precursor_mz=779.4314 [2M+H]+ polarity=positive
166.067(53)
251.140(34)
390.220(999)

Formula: C21H28FN3O3
Instrument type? Bruker timsTOF Pro 2
CE: 40 eV
Collision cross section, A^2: 275.1
